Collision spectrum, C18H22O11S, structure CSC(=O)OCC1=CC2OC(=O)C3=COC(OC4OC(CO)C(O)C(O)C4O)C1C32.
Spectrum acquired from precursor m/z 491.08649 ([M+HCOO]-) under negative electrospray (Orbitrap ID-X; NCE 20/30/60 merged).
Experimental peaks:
s (over 30%): 147.04491 [C9H7O2-]
m (5 to 30%): 44.99782 [CHO2-],59.01348 [C2H3O2-],67.01856 [C4H3O-],119.04995 [C8H7O-],191.03457 [C10H7O4-],445.07973 [C18H21O11S-]
w (up to 5%): 46.99572 [CH3S-],89.02406 [C3H5O3-],91.05492 [C7H7-],165.05542 [C9H9O3-],177.03755 [C10H9OS-],195.04789 [C10H11O2S-],221.02698 [C11H9O3S-],283.02673 [C12H11O6S-],399.09183 [C17H19O11-]
